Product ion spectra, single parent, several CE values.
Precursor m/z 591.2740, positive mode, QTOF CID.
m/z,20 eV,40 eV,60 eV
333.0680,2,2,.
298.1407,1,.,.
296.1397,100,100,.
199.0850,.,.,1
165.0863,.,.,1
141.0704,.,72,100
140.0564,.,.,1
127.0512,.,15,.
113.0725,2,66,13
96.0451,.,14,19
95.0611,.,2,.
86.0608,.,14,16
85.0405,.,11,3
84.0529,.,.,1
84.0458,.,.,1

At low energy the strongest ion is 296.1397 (C17H18N3O2+), but at high energy 141.0704 (C11H9+) outgrows it.
- Adduct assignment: [2M+H]+
- Main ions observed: 296.1397 C17H18N3O2+; 141.0704 C11H9+; 127.0512 C5H7N2O2+; 113.0725 C5H9N2O+; 96.0451 C5H6NO+
- Suggest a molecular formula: C17H17N3O2
- What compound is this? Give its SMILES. Cc1noc(C)c1NC(=O)NCc1ccc2ccccc2c1
